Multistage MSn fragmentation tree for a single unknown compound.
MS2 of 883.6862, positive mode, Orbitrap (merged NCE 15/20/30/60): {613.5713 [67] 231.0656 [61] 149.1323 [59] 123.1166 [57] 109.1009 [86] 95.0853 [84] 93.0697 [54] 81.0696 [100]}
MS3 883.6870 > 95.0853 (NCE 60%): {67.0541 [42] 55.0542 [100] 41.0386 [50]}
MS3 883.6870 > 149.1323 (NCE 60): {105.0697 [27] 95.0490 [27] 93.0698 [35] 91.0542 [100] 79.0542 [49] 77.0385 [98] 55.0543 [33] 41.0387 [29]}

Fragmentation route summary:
C51H95O11+ -(C40H78O11)-> C11H17+
ADDUCT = [M+H]+
FORMULA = C51H94O11
SMILES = CC(C)=CCCC(C)(O)CCCC(C)(O)CCCC(C)(O)CCCC(C)(O)CCCC(C)(O)CCCC(C)=CCCC(C)=CCCC(C)=CCOC1OC(CO)C(O)C(O)C1O
